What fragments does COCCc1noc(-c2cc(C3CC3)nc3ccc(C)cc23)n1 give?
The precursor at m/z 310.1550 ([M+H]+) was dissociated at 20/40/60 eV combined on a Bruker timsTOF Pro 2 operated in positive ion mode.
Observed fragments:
(167.0737 25)
(168.0809 21)
(182.0968 26)
(183.1047 84)
(209.1078 6)
(225.1041 5)
(252.1135 28)
(310.1557 100)
Ion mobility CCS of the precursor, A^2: 179.3
